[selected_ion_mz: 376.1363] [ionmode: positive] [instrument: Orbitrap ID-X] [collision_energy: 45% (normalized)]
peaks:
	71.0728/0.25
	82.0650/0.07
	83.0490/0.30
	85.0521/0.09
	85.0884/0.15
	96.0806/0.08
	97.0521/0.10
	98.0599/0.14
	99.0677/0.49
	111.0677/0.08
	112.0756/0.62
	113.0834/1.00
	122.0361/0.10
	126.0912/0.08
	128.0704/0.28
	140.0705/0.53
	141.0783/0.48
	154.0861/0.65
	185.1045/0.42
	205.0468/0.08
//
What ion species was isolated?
[M+H]+
Empirical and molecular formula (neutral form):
C17H20F3NO5
Any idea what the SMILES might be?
O=C(COc1ccccc1OCC(F)(F)F)N1CCOCC12CCOC2
